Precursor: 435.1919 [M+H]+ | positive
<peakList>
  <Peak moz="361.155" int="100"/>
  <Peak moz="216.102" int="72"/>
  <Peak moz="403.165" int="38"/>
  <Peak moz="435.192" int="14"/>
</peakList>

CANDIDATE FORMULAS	C25H26N2O5 (+1.0 ppm), C17H27F5N2O5 (+1.4 ppm), C11H29ClFN10O3P (+2.8 ppm), C23H23FN6O2 (-4.7 ppm); 86 CHNOPSFCl formulas within 5 ppm
FORMULA	C25H26N2O5
SMILES	COC(=O)CC1c2cc(OC)c(OC)cc2CCN1C(=O)c1cc(C)c2ccccc2n1
INSTRUMENT	Orbitrap ID-X
COLLISION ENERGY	20% (normalized)
